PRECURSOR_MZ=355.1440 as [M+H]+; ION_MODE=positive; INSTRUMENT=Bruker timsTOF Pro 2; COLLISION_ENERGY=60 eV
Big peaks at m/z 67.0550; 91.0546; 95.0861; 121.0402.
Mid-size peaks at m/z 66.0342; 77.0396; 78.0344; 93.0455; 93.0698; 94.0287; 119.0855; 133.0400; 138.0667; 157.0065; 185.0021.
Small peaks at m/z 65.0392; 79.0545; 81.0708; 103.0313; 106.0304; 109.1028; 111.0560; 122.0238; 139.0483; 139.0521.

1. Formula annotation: C15H22N4O4S
2. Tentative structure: NC(=O)CC(NC(=O)c1ccnc(S(N)(=O)=O)c1)C1CCCCC1
